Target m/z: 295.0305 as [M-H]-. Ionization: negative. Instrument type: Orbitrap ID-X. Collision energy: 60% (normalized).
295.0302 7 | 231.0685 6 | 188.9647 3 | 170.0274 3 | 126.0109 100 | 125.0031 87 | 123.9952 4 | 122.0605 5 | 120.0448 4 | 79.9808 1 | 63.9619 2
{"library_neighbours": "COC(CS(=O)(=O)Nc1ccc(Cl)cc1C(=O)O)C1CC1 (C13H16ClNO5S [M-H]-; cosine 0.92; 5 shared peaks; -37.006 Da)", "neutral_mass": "296.0386", "formula": "C13H13ClN2O2S", "smiles": "Cc1ccc(S(=O)(=O)Nc2ccc(Cl)cc2)cc1N"}
